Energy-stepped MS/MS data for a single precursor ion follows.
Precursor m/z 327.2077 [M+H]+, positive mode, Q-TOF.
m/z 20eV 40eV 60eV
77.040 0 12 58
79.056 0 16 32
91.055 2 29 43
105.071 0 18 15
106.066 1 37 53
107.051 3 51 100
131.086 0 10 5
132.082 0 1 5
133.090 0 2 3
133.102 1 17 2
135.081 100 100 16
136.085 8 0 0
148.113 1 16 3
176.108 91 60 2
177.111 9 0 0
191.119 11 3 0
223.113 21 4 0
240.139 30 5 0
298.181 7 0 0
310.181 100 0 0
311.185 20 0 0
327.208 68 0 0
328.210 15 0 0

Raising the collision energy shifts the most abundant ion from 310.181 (C20H24NO2+) to 107.051 (C7H7O+).
- Which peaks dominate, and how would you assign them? 310.181 C20H24NO2+, 240.139 C16H18NO+, 223.113 C16H15O+, 191.119 C11H15N2O+, 176.108 C11H14NO+, 148.113 C10H14N+, 135.081 C9H11O+, 107.051 C7H7O+
- Which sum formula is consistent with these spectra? C20H26N2O2
- Compound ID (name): N-[3-({[(3-ethoxyphenyl)methyl]amino}methyl)phenyl]-2-methylpropanamide
- Which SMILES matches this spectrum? CCOc1cccc(CNCc2cccc(NC(=O)C(C)C)c2)c1
